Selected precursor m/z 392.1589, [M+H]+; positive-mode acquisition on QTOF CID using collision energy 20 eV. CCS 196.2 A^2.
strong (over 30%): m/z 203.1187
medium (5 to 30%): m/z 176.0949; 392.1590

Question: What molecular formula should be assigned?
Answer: C20H20F3N3O2
Question: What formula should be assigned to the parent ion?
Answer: C20H21F3N3O2+
Question: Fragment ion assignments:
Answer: 176.0949 C10H12N2O+
Question: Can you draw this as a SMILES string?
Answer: CC(Nc1ccc(N2CCCC2=O)cc1)C(=O)Nc1ccccc1C(F)(F)F
